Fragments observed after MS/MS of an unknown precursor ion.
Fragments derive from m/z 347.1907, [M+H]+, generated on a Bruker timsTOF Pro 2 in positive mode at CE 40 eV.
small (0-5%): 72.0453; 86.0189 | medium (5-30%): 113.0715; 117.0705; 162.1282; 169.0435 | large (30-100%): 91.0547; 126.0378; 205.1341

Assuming [M+H]+, subtracting the adduct gives 347.1907 - 1.0073 = 346.1834 Da for the neutral.
Mass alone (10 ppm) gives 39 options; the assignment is C18H26N4OS, error +2.0 ppm, RDBE 8.
Fragment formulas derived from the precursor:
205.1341 C12H17N2O+, loss of C6H10N2S
169.0435 C7H9N2OS+, loss of C11H18N2
162.1282 C11H16N+, loss of C7H11N3OS
126.0378 C6H8NS+, loss of C12H19N3O
117.0705 C9H9+, loss of C9H18N4OS
113.0715 C5H9N2O+, loss of C13H18N2S
91.0547 C7H7+, loss of C11H20N4OS; benzyl/tropylium
Record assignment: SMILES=Cc1nc(CNC(=O)NCC(Cc2ccccc2)N(C)C)sc1C; formula=C18H26N4OS
